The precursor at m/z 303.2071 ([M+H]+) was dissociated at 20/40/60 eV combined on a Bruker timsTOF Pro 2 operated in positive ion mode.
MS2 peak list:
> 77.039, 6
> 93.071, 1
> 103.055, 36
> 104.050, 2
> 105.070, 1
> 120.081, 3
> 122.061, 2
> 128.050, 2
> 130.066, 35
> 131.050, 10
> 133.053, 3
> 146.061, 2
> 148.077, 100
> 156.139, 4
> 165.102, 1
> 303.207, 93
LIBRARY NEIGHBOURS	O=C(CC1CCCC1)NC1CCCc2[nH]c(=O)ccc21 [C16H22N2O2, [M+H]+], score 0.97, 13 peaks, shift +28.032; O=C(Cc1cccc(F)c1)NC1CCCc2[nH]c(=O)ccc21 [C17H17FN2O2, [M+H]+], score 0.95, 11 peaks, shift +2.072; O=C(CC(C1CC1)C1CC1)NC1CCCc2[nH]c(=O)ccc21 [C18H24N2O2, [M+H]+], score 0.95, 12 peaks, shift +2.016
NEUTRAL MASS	302.1994
FORMULA	C18H26N2O2
FRAGMENTS	148.077 C9H10NO+, 131.050 C9H7O+, 130.066 C9H8N+
SMILES	O=C(CCC1CCCCC1)NC1CCCc2[nH]c(=O)ccc21
